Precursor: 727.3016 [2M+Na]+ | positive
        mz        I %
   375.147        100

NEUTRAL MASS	352.1554
FORMULA	C18H25ClN2O3
INSTRUMENT	Bruker timsTOF Pro 2
COLLISION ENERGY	40 eV
CCS	247.3
